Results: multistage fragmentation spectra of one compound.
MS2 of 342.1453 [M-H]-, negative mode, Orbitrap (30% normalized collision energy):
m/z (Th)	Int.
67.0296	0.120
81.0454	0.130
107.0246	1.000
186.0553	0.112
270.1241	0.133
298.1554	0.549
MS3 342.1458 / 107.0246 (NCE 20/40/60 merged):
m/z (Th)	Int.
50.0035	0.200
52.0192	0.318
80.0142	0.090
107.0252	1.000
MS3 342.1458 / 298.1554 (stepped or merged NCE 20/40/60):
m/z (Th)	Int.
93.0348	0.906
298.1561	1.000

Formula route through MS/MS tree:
C18H20N3O4-, minus C13H17NO3 gives C5H3N2O-
C18H20N3O4-, minus CO2 gives C17H20N3O2-
From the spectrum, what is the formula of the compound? C18H21N3O4
Best-matching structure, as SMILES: CCOc1ccc(C2CCCN2C(=O)Cn2ccc(C(=O)O)n2)cc1
